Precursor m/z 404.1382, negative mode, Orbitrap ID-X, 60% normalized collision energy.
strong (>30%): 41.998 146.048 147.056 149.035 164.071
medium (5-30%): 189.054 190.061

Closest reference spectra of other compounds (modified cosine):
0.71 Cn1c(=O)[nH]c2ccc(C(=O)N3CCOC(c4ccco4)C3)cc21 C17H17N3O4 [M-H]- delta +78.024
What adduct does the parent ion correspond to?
[M+Cl]-
State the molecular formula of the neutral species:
C20H23N3O4
Q: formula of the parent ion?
C20H23ClN3O4-
Diagnostic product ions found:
41.998 = cyanate
Can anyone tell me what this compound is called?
N-[1-(4,5-dimethoxy-2-methylphenyl)ethyl]-3-methyl-2-oxo-2,3-dihydro-1H-1,3-benzodiazole-5-carboxamide
What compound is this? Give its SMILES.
COc1cc(C)c(C(C)NC(=O)c2ccc3[nH]c(=O)n(C)c3c2)cc1OC
